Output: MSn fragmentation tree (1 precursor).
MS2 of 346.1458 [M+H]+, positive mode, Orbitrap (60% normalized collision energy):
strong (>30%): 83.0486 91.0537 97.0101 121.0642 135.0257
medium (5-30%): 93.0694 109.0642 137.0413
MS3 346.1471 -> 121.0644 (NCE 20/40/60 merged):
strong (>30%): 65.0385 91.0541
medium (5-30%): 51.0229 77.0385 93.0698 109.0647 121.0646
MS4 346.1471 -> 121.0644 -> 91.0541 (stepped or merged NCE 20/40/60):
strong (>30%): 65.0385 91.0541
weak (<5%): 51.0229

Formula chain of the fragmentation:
C19H24NO3S+ -(C11H15NO2S)-> C8H9O+ -(CH2O)-> C7H7+
Formula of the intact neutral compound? C19H23NO3S. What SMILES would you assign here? Cc1ccccc1OCC(=O)NCC1(c2ccsc2)CCOCC1.
